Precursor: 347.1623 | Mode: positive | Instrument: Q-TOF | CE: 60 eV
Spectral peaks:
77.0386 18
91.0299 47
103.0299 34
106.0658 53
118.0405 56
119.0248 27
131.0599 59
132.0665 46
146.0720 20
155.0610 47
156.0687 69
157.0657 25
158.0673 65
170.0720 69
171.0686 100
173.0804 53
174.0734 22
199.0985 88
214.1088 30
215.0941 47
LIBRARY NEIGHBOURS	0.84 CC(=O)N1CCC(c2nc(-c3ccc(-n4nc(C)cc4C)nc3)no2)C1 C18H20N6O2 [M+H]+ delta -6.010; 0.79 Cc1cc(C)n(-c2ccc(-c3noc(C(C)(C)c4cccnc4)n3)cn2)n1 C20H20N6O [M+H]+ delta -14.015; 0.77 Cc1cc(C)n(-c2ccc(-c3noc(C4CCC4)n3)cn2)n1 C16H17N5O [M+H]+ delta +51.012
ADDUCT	[M+H]+
NEUTRAL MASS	346.1542
FORMULA	C19H18N6O
FRAGMENTS	214.1088 C11H12N5+, 170.0720 C10H8N3+, 156.0687 C10H8N2+, 155.0610 C10H7N2+, 146.0720 C8H8N3+, 118.0405 C6H4N3+, 106.0658 C7H8N+, 77.0386 C6H5+
GROUPS	pyridine; pyrazole
SMILES	Cc1ccc(Cc2nc(-c3ccc(-n4nc(C)cc4C)nc3)no2)cn1
NAME	2-(3,5-dimethyl-1H-pyrazol-1-yl)-5-{5-[(6-methylpyridin-3-yl)methyl]-1,2,4-oxadiazol-3-yl}pyridine
